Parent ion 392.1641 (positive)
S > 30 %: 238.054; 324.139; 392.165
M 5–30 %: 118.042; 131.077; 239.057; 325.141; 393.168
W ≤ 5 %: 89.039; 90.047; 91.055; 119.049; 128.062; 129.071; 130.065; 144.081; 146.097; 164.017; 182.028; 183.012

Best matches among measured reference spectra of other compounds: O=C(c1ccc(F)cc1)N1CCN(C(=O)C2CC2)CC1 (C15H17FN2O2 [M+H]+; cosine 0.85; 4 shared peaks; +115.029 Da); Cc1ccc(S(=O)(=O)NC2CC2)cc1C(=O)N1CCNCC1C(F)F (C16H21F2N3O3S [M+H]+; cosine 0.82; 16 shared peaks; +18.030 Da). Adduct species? [M+H]+. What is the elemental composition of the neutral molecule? C19H25N3O4S. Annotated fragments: 324.139 C15H22N3O3S+; 238.054 C11H12NO3S+; 146.097 C10H12N+; 130.065 C9H8N+; 90.047 C7H6+. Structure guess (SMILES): Cc1ccc(S(=O)(=O)NC2CC2)cc1C(=O)N1CCN(C(=O)C2CC2)CC1. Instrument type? Bruker timsTOF Pro 2. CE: 20/40/60 eV combined. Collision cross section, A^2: 184.7.
